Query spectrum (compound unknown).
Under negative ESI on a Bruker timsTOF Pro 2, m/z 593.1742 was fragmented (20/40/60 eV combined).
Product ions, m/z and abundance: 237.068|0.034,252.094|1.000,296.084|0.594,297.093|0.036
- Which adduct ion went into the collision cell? [2M-H]-
- Which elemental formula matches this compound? C16H12FN3O2
- Give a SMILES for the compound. Cn1nccc1C=Cc1cc(C(=O)O)c2ccc(F)cc2n1
